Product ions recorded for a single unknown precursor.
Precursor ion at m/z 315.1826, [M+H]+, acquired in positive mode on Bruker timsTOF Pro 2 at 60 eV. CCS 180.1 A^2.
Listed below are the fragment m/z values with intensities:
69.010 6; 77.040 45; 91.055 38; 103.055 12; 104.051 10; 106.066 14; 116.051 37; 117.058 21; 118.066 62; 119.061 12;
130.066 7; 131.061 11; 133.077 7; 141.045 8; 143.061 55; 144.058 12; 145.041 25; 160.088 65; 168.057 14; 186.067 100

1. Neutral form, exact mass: 314.1743
2. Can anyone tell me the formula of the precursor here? C17H23N4O2+
3. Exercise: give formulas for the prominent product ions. 186.067 C10H8N3O+; 160.088 C9H10N3+; 143.061 C9H7N2+
4. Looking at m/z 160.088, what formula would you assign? C9H10N3+
5. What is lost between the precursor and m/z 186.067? C7H15NO
6. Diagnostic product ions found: 77.040 = phenyl
7. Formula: C17H22N4O2
8. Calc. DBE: 9
9. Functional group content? alcohol; urea; benzene ring; pyrazole
10. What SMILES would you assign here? CC(C)n1nc(-c2ccccc2)cc1NC(=O)NC1(CO)CC1
